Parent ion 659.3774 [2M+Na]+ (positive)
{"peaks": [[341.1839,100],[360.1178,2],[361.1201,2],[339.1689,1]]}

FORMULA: C18H26N2O3
INSTRUMENT: Bruker timsTOF Pro 2
COLLISION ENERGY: 40 eV
CCS: 255.2
